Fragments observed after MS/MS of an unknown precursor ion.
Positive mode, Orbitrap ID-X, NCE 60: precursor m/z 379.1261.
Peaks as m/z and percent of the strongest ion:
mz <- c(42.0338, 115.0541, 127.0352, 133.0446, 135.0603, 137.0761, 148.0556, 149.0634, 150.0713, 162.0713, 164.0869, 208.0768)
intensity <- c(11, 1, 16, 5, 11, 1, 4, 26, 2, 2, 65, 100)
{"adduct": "[M+H]+", "formula": "C19H17F3N2O3", "smiles": "COC(=O)N1CCc2ccc(F)cc2C1C(=O)NCc1c(F)cccc1F"}
